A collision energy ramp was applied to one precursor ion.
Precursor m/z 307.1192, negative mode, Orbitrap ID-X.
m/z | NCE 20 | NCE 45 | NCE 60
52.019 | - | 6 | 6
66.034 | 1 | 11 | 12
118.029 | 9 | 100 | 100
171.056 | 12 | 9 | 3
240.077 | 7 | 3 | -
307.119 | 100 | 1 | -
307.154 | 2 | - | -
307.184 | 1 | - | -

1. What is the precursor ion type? [M-H]-
2. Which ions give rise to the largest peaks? 171.056 C10H7N2O-; 66.034 C4H4N-
3. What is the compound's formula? C17H16N4O2
4. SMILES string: O=C(NCCn1cccc1)c1[nH]nc2c1COc1ccccc1-2
